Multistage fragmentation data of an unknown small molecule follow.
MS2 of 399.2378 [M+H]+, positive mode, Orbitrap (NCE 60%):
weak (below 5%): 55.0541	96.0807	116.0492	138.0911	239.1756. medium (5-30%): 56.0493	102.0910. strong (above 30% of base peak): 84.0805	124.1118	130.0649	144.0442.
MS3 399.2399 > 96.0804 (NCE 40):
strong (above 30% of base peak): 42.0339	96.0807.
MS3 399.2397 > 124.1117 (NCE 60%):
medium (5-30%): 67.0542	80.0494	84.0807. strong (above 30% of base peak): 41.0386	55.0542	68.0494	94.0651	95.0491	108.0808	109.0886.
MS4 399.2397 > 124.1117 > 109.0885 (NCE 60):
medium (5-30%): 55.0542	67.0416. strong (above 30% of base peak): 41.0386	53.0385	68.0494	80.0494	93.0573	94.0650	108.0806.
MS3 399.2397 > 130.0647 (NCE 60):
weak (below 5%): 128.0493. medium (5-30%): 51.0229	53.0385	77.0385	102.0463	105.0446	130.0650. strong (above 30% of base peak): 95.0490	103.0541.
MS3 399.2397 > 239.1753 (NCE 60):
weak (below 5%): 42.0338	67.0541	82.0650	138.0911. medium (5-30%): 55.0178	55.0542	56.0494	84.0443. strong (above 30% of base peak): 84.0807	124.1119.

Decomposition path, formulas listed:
C22H31N4O3+ -(C16H21N3O3)-> C6H10N+
C22H31N4O3+ -(C14H17N3O3)-> C8H14N+ -(CH3)-> C7H11N+
C22H31N4O3+ -(C9H8N2O)-> C13H23N2O2+
1. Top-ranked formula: C22H30N4O3
2. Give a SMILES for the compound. CC1(O)CCN(C2CCN(C(=O)CCNC(=O)c3cc4ccccc4[nH]3)CC2)C1
